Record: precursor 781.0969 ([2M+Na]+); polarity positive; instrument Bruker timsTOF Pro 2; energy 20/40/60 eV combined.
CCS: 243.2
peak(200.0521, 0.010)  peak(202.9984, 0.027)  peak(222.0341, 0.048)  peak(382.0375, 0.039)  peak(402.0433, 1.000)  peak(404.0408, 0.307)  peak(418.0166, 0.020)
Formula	C17H12ClF2N3O3
Smiles	COC(=O)c1cc(NCc2noc(-c3cccc(Cl)c3)n2)c(F)cc1F
